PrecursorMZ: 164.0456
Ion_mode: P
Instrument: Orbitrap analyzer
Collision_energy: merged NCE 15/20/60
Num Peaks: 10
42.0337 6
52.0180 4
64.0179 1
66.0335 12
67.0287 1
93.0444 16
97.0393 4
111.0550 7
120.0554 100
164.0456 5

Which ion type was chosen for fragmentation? [M+H]+. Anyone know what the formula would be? C7H5N3O2. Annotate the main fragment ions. 120.0554 C6H6N3+. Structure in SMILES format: O=C(O)c1nccn2ccnc12.
